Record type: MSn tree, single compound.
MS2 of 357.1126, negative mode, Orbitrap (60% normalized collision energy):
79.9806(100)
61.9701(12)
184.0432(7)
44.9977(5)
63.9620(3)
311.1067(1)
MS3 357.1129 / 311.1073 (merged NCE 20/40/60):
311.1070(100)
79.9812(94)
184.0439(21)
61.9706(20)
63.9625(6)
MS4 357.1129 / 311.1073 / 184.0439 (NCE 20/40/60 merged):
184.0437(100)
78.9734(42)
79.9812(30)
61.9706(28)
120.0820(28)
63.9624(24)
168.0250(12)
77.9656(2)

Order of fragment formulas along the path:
C15H21N2O6S-, minus CH2O2 gives C14H19N2O4S-, minus C6H9NO2 gives C8H10NO2S-
Q: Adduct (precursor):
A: [M+HCOO]-
Q: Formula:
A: C14H20N2O4S
Q: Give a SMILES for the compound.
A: c1c(S(N)(=O)=O)cc(C)c(C)c1C(=O)NCC1CCCO1
